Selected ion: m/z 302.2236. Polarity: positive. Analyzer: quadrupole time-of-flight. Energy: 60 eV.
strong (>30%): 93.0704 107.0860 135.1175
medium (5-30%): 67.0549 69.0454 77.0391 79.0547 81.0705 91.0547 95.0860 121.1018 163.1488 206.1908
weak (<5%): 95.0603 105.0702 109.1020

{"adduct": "[M+H]+", "formula": "C18H27N3O", "smiles": "CC(C(=O)NCCC12CC3CC(CC(C3)C1)C2)n1ccnc1"}
